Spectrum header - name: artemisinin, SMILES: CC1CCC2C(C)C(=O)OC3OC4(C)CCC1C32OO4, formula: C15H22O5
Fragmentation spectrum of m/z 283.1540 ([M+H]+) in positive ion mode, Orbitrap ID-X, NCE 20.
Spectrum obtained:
123.0801 35 C8H11O+
133.1007 35 C10H13+
145.1010 33 C11H13+
151.1117 100 C10H15O+
173.0961 58 C12H13O+
173.1324 40 C13H17+
191.1068 30 C12H15O2+
191.1429 34 C13H19O+
201.1276 77 C14H17O+
219.1382 93 C14H19O2+
229.1225 38 C15H17O2+
247.1333 79 C15H19O3+
265.1433 37 C15H21O4+
